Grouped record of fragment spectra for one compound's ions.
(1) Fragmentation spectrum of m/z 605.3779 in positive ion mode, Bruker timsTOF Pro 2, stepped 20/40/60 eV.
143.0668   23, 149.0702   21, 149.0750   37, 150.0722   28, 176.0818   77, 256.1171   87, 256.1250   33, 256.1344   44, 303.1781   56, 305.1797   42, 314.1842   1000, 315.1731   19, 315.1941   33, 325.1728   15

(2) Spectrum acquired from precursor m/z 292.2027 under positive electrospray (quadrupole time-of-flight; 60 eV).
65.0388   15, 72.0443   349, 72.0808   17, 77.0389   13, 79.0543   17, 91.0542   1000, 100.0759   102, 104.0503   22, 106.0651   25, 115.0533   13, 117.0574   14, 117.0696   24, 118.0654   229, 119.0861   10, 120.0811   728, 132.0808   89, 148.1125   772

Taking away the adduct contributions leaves 291.1943 from 605.3779 as [2M+Na]+, 291.1954 from 292.2027 as [M+H]+.
Based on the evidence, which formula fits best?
C16H25N3O2
Assign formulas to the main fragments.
from the [2M+Na]+ precursor, 314.1842 C16H25N3NaO2+
SMILES:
CCN(C)C(C(=O)NCCC(=O)N(C)C)c1ccccc1
Compound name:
3-{2-[ethyl(methyl)amino]-2-phenylacetamido}-N,N-dimethylpropanamide
